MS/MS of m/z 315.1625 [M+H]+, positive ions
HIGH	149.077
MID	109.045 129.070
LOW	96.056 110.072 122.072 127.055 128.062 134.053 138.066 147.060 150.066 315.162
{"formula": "C17H19FN4O", "smiles": "O=C(NCc1ccc(C2CC2)cc1F)C1CCc2nncn2C1", "instrument": "Bruker timsTOF Pro 2", "collision_energy": "40 eV", "ccs": "178.6"}
